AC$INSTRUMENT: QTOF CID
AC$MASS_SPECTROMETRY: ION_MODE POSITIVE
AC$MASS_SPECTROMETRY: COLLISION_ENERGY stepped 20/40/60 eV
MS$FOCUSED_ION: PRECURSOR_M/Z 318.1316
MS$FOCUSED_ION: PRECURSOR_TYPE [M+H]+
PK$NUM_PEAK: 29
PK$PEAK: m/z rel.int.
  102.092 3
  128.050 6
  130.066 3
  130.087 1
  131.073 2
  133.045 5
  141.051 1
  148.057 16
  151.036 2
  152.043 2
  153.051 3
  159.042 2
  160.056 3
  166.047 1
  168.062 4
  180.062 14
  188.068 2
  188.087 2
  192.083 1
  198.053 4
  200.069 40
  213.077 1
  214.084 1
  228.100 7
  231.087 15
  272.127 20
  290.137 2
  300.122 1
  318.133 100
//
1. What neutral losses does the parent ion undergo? CH2O2 (formic acid (or H2O + CO)) to 272.127
2. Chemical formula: C15H18F3NO3
3. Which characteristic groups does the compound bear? carboxylic acid; tertiary amine; benzene ring; morpholine; trifluoromethyl
4. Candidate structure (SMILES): CCC(C(=O)O)N1CCOC(c2ccccc2C(F)(F)F)C1
